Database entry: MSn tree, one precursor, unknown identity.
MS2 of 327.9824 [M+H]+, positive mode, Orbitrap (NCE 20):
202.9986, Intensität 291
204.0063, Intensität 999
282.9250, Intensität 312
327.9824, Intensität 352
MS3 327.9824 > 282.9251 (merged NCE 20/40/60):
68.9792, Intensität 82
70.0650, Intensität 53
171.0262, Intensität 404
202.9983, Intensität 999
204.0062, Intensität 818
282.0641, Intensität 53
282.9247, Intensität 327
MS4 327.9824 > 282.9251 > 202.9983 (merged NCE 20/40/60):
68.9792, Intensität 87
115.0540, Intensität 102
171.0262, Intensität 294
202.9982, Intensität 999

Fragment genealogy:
C13H15BrNS2+ -(C2H7N)-> C11H8BrS2+ -(BrH)-> C11H7S2+
1. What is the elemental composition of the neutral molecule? C13H14BrNS2
2. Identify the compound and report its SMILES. CN(C)Cc1ccccc1Sc1ccc(Br)s1
